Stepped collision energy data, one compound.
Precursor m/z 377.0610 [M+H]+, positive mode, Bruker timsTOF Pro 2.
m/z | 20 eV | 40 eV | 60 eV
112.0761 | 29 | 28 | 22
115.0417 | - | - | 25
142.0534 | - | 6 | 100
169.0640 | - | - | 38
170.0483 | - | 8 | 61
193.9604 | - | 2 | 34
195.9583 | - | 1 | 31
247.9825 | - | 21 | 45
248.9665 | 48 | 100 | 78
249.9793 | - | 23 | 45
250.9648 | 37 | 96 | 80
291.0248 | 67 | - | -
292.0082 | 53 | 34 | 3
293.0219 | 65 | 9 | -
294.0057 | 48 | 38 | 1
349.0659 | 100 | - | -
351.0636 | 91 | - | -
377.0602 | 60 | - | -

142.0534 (C9H6N2+) becomes the base peak at high energy, while 349.0659 (C15H18BrN4O+) holds that role at low energy.
1. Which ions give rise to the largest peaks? 349.0659 C15H18BrN4O+; 292.0082 C12H11BrN3O+; 291.0248 C12H12BrN4+; 248.9665 C10H6BrN2O+; 247.9825 C10H7BrN3+; 170.0483 C10H6N2O+; 142.0534 C9H6N2+; 112.0761 C6H10NO+
2. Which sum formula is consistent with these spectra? C16H17BrN4O2
3. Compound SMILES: CC1(C)C(=O)NCCN1C(=O)c1cn(-c2ccc(Br)cc2)cn1
